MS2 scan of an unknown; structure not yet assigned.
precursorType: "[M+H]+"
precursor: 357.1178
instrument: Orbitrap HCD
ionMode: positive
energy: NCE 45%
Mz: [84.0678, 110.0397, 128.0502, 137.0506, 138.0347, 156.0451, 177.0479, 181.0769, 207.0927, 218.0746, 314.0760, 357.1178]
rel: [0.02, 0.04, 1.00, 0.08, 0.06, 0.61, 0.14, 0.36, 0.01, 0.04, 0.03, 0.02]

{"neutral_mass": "356.1107", "formula": "C18H17FN4OS", "groups": "amide, benzene ring, pyridine, piperazine, aryl fluoride", "smiles": "Cc1cc(F)cnc1C(=O)N1CCN(c2nsc3ccccc23)CC1"}
